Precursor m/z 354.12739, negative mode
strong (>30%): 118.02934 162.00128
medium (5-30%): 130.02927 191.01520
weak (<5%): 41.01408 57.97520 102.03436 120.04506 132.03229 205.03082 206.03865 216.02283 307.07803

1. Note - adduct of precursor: [M-H]-
2. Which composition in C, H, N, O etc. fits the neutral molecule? C19H21N3O2S
3. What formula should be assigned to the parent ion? C19H20N3O2S-
4. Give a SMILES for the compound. COc1ccc(-c2nc(SCC(Cc3ccccc3)OC)n[nH]2)cc1
5. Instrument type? Orbitrap ID-X
6. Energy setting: NCE 60%
